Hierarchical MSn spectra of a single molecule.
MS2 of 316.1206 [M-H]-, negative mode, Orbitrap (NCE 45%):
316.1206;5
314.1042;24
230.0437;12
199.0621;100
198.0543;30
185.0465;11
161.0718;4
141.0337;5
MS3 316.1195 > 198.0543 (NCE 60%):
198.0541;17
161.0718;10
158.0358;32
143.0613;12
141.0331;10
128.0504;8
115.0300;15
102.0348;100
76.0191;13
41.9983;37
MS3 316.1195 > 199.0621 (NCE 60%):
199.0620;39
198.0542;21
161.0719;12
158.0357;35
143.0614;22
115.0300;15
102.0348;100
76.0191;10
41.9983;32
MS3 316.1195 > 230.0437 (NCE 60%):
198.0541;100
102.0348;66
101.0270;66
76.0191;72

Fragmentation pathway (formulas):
C18H14N5O- -(C8H8N)-> C10H6N4O-
C18H14N5O- -(C8H7N)-> C10H7N4O-
Formula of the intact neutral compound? C18H15N5O
2D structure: O=C1NNc2nc(CN3Cc4ccccc4C3)nc3cccc1c23
